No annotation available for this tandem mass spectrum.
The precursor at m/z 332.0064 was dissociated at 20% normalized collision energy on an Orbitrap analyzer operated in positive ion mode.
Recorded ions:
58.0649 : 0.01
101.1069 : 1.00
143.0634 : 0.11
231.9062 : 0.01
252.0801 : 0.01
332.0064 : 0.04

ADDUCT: [M+H]+
NEUTRAL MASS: 330.9990
PRECURSOR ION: C11H15BrN3O2S+
FRAGMENTS: 143.0634 C6H11N2S+; 101.1069 C5H13N2+
FORMULA: C11H14BrN3O2S
RDBE: 6
GROUPS: amide, tertiary amine, piperazine, furan, aryl bromide
SMILES: CN1CCN(C(=S)NC(=O)c2ccc(Br)o2)CC1
NAME: 5-bromo-N-[(4-methyl-1-piperazinyl)carbothioyl]-2-furamide
